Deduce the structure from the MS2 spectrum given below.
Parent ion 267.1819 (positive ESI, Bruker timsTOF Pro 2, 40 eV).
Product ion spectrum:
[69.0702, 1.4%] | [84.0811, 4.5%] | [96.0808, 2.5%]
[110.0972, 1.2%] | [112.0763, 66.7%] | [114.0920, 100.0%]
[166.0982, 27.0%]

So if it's [M+H]+, the molecule itself is 267.1819 - 1.0073 = 266.1746 Da.
Within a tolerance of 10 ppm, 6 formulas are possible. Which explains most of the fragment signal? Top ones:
C13H22N4O2 +1.3 ppm, 100%
C10H23FN4O3 -3.0 ppm, 65%
C8H23ClN8 +4.5 ppm, 65%
C11H27N2O3P -4.9 ppm, 65%
C13H22N4O2 is favoured by the fragmentation data (+1.3 ppm; RDBE 5).
So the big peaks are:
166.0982 C8H12N3O+, loss of C5H11NO
114.0920 C6H12NO+, loss of C7H11N3O
112.0763 C6H10NO+, loss of C7H13N3O
84.0811 C5H10N+, loss of C8H13N3O2; tetrahydropyridinium (piperidine type)
Fragment-to-structure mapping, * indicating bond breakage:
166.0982 *Cc1nnc(N2CCCCC2)o1
114.0920 *CN1CCC(O)CC1
112.0763 *CN1CCC(O)CC1
84.0811 *N1CCCCC1
The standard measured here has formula C13H22N4O2 and structure C1CCN(c2nnc(CN3CCC(O)CC3)o2)CC1.
